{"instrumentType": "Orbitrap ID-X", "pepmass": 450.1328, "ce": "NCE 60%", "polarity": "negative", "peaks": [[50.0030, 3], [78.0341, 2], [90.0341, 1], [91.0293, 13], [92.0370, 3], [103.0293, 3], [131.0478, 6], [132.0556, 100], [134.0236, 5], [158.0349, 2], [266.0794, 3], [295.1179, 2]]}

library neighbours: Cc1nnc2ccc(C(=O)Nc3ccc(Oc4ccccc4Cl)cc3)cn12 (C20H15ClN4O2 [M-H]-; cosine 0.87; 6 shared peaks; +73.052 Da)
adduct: [M+Cl]-
formula: C23H21N5O3
groups: amide, benzene ring, pyridine
smiles: CCOc1ccc(NC(=O)Cc2nnc3ccc(C(=O)Nc4ccccc4)cn23)cc1
name: 3-{[(4-ETHOXYPHENYL)CARBAMOYL]METHYL}-N-PHENYL-[1,2,4]TRIAZOLO[4,3-A]PYRIDINE-6-CARBOXAMIDE
